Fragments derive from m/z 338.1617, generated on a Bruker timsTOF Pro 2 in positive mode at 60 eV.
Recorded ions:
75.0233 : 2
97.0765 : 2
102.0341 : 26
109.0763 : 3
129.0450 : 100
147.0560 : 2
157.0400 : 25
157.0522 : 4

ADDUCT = [M+H]+
FORMULA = C18H19N5O2
RDBE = 12
SMILES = n1c(C)c(C2OCCC2NC(=O)c2ccc3nccnc3c2)cn1C
